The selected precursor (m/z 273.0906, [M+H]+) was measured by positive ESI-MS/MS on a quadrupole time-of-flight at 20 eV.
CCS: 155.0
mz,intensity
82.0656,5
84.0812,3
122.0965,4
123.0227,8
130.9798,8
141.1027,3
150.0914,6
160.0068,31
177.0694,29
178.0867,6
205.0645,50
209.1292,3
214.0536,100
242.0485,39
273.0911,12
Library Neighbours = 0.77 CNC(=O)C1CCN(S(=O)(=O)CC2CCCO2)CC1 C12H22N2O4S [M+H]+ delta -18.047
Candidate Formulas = C11H16N2O4S (+0.9 ppm), C11H13F5O2 (-0.9 ppm), C6H17ClN6O2S (+4.0 ppm); 41 CHNOPSFCl formulas within 10 ppm
Formula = C11H16N2O4S
Diagnostic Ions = 84.0812 = tetrahydropyridinium (piperidine type)
Smiles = CNC(=O)C1CCN(S(=O)(=O)c2ccco2)CC1
